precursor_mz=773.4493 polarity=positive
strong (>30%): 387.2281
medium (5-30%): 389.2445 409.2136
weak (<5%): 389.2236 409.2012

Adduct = [2M+H]+
Formula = C22H30N2O4
Fragments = 387.2281 C22H31N2O4+
Instrument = Bruker timsTOF Pro 2
Collision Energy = 20 eV
Ccs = 277.2
